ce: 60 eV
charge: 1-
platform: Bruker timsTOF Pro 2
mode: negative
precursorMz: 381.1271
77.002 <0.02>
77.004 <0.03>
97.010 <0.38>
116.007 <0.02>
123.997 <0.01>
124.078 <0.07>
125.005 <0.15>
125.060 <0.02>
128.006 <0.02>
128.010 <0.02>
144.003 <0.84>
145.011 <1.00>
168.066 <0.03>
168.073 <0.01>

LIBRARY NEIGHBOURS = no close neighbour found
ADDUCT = [M-H]-
NEUTRAL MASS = 382.1340
CANDIDATE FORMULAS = C18H20F2N2O5 (+0.9 ppm), C18H23FN2O4S (-4.9 ppm), C12H19N10O3P (-9.3 ppm); 129 CHNOPSFCl formulas within 10 ppm
FORMULA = C18H20F2N2O5
FRAGMENTS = 145.011 C6H3F2O2-, 144.003 C6H2F2O2-, 97.010 C5H2FO-
SMILES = O=C(O)C1CCC(NC(=O)N2CC3Oc4c(F)ccc(F)c4OC3C2)CC1
